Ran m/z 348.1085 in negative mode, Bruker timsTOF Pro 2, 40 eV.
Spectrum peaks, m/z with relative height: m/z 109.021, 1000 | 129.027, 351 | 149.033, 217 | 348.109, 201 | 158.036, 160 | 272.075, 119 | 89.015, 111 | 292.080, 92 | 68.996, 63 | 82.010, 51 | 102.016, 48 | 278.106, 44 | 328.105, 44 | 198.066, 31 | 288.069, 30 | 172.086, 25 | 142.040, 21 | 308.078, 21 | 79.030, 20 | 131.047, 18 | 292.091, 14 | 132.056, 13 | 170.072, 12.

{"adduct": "[M-H]-", "formula": "C16H14F3N5O", "smiles": "O=C(Nc1nc2ccccc2n1C1CC1)c1ccn(CC(F)(F)F)n1", "name": "N-(1-cyclopropyl-1H-1,3-benzodiazol-2-yl)-1-(2,2,2-trifluoroethyl)-1H-pyrazole-3-carboxamide"}
